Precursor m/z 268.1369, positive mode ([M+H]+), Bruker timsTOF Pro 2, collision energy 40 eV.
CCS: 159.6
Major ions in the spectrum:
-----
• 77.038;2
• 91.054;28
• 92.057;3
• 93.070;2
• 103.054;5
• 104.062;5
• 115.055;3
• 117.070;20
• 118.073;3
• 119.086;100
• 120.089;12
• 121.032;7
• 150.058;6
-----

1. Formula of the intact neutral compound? C14H21NO2S
2. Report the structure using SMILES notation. Cc1cccc(C(C)N2CCCS(=O)(=O)CC2)c1
